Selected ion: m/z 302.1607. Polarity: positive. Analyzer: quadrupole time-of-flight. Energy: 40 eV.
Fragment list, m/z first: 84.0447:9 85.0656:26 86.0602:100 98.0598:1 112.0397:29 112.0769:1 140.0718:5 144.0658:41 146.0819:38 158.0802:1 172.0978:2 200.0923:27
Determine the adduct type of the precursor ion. [M+H]+
Top-ranked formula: C14H23NO6
Annotation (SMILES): COC(=O)C1COCCN1C(=O)CCOCC1CCCO1
